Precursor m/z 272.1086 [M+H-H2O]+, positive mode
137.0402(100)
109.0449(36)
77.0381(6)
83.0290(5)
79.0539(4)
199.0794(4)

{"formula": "C16H16FNO3", "rdbe": "9", "groups": "amide; alcohol; methoxy; benzene ring; aryl fluoride", "name": "2-fluoro-N-[3-(hydroxymethyl)-4-methoxyphenyl]-3-methylbenzamide", "smiles": "COc1ccc(NC(=O)c2cccc(C)c2F)cc1CO", "instrument": "Bruker timsTOF Pro 2", "collision_energy": "40 eV", "ccs": "161.6"}
